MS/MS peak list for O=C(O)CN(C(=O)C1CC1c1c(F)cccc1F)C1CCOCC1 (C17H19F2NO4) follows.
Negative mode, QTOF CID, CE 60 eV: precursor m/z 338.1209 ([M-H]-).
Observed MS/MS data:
high (30-100%):
113.039 [C9H5-], 132.038 [C9H5F-], 133.046 [C9H6F-]
mid (5-30%):
93.015 [C6H2F-], 111.025, 113.020 [C6H3F2-], 161.040 [C10H6FO-], 174.036 [C10H5FNO-]
low (0-5%):
106.066 [C7H8N-], 124.033, 127.037 [C7H5F2-], 137.040, 146.053 [C10H7F-], 147.060 [C10H8F-], 158.042, 159.061, 163.056 [C10H8FO-], 168.047, 174.048, 188.052 [C11H7FNO-]
CCS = 183.0
